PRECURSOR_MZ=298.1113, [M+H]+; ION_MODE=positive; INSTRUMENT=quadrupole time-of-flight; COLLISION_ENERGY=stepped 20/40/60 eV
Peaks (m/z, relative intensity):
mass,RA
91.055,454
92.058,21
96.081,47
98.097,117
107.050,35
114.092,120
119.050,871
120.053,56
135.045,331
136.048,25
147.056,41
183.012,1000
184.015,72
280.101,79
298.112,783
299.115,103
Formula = C14H19NO4S
Smiles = CC1CN(S(=O)(=O)c2ccc3c(c2)CCO3)CC1CO
Name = [(3S,4S)-1-(2,3-dihydro-1-benzofuran-5-sulfonyl)-4-methylpyrrolidin-3-yl]methanol
